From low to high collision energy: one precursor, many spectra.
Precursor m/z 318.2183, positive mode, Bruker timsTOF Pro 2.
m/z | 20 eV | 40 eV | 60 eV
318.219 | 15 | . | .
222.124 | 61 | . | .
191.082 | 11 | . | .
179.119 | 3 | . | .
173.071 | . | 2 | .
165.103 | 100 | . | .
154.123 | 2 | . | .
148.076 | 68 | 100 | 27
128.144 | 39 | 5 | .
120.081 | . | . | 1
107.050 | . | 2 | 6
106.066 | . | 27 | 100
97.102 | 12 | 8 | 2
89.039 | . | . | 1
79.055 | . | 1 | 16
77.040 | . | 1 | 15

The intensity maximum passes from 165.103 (C9H13N2O+) at low energy to 106.066 (C7H8N+) at high energy.
1. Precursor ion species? [M+H]+
2. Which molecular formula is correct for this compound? C18H27N3O2
3. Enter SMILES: C1CCCC(N(C)C(=O)NCc2cccc(NC(C)=O)c2)CC1
4. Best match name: N-[3-({[cycloheptyl(methyl)carbamoyl]amino}methyl)phenyl]acetamide
